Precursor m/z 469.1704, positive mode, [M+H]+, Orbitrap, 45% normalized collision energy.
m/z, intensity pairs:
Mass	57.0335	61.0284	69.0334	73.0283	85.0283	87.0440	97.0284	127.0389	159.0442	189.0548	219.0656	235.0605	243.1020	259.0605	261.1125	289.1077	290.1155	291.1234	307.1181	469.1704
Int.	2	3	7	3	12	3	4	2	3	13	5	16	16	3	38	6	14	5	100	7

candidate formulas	C22H28O11 (-0.1 ppm), C18H25ClN8O5 (-1.1 ppm), C15H25FN6O10 (+3.2 ppm), C14H26ClF5N8S (+4.6 ppm); 151 CHNOPSFCl formulas within 5 ppm
formula	C22H28O11
fragments	307.1181 C16H19O6+; 290.1155 C16H18O5+; 261.1125 C15H17O4+; 243.1020 C15H15O3+; 235.0605 C12H11O5+; 189.0548 C11H9O3+; 85.0283 C4H5O2+; 69.0334 C4H5O+
neutral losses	C6H10O5 (an anhydrohexose) to 307.1181
np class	Polyketides > Chromanes
smiles	COc1c2c(cc3oc(COC4OC(CO)C(O)C(O)C4O)cc(=O)c13)OC(C(C)(C)O)C2
name	Prim-O-glucosylcimifugin
